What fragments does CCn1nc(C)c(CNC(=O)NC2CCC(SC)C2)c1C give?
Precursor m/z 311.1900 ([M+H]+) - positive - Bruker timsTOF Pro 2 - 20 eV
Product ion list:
(311.191 m/z, 325) / (180.114 m/z, 80) / (137.108 m/z, 763) / (125.108 m/z, 999)
Collision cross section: 183.6
